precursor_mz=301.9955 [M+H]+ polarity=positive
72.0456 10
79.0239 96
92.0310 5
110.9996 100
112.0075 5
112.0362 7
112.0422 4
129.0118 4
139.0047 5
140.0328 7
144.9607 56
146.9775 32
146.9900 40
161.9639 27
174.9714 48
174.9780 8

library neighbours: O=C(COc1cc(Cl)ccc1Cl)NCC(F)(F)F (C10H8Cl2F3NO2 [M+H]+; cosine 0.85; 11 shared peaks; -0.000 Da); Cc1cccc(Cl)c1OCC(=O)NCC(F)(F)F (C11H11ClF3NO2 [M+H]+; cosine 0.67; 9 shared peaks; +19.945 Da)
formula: C10H8Cl2F3NO2
smiles: O=C(COc1ccc(Cl)cc1Cl)NCC(F)(F)F
instrument: Bruker timsTOF Pro 2
collision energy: 40 eV
ccs: 160.4
